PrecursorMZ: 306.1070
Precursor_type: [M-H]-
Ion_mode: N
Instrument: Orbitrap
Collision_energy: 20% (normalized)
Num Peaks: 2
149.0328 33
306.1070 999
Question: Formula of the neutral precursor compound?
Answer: C12H16F3N3O3
Question: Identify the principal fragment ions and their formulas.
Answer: 149.0328 C5H4F3N2-
Question: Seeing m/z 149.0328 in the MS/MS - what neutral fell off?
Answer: C7H11NO3
Question: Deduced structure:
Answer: Cc1c(C(=O)NC2(CCO)CCOC2)n[nH]c1C(F)(F)F
